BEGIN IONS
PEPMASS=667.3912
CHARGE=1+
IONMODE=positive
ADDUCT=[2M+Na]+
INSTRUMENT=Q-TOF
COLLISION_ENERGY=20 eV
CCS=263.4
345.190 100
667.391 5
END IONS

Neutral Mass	322.2005
Formula	C16H26N4O3
Fragments	345.190 C16H26N4NaO3+
